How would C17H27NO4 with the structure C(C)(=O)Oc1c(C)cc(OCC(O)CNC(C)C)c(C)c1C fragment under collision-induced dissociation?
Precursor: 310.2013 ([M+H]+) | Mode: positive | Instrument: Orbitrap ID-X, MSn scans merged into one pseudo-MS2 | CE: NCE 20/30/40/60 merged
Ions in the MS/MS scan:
(56.0494 23) [C3H6N+], (58.0650 8) [C3H8N+], (72.0806 18) [C4H10N+], (74.0599 10) [C3H8NO+], (91.0542 9), (98.0963 15) [C6H12N+], (105.0698 9) [C8H9+], (116.1070 44) [C6H14NO+], (135.0803 10) [C9H11O+], (137.0960 6) [C9H13O+], (145.1012 6) [C11H13+], (161.0597 9) [C10H9O2+], (163.1117 5) [C11H15O+], (165.0910 22) [C10H13O2+], (173.0962 5) [C12H13O+], (176.0833 18) [C11H12O2+], (191.1066 57) [C12H15O2+], (207.1016 7) [C12H15O3+], (233.1171 27) [C14H17O3+], (310.2012 100) [C17H28NO4+]
